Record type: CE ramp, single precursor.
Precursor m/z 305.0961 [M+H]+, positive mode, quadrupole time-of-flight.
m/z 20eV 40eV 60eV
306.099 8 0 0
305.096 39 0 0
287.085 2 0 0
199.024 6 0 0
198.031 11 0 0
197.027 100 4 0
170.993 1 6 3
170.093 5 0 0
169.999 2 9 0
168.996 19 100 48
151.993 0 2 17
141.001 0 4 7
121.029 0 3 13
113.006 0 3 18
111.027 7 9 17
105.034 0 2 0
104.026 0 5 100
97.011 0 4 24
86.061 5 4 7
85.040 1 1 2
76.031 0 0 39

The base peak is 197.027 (C9H9O3S+) when the collision energy is low and 104.026 (C7H4O+) when it is high.
- Annotate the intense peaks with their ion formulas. 197.027 C9H9O3S+, 168.996 C7H5O3S+, 151.993 C7H4O2S+, 113.006 C5H5OS+, 111.027 C6H7S+, 104.026 C7H4O+, 97.011 C5H5S+, 76.031 C6H4+
- Top-ranked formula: C15H16N2O3S
- Structure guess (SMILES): CCS(=O)(=O)c1ccccc1C(=O)Nc1cccc(C)n1
